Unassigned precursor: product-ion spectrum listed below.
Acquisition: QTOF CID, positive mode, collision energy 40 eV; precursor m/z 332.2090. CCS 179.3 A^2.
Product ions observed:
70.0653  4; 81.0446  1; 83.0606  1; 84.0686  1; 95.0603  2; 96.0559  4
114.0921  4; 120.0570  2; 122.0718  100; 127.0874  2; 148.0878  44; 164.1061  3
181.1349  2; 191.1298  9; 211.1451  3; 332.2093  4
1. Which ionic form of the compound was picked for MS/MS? [M+H]+
2. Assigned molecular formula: C17H25N5O2
3. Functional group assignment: lactam; tertiary amine; aniline nitrogen; piperazine
4. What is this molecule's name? 1-(oxan-4-yl)-3-[4-(pyridazin-3-yl)piperazin-1-yl]pyrrolidin-2-one
5. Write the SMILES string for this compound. O=C1C(N2CCN(c3cccnn3)CC2)CCN1C1CCOCC1
